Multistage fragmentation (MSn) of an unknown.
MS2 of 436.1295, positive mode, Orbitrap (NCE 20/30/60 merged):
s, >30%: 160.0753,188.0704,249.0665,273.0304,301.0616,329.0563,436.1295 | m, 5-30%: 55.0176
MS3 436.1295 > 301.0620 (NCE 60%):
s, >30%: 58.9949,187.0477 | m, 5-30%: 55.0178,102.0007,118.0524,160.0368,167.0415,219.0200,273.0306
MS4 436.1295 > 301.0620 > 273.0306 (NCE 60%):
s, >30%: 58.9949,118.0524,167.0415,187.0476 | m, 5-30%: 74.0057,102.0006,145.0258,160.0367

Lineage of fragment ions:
C21H21F3N3O2S+ -(C8H9NO)-> C13H12F3N2OS+ -(C2H4)-> C11H8F3N2OS+
1. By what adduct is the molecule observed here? [M+H]+
2. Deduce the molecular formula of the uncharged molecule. C21H20F3N3O2S
3. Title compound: 2-(3-ethyl-4-oxo-2-{[3-(trifluoromethyl)phenyl]imino}-1,3-thiazolidin-5-yl)-N-(3-methylphenyl)acetamide
4. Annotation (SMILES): CCN1C(=O)C(CC(=O)Nc2cccc(C)c2)SC1=Nc1cccc(C(F)(F)F)c1
